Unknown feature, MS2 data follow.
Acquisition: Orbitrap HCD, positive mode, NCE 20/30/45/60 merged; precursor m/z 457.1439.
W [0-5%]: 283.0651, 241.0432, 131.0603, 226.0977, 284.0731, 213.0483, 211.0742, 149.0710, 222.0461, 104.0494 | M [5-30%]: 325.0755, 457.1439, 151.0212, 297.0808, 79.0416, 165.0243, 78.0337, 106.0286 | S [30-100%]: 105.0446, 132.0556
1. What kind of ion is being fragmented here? [M+H]+
2. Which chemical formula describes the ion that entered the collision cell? C24H21N6O2S+
3. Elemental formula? C24H20N6O2S
4. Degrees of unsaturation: 18
5. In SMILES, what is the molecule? COc1ccc(-n2c(SCc3nc(-c4ccc(C)cc4)no3)nnc2-c2ccncc2)cc1
6. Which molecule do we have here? JW74
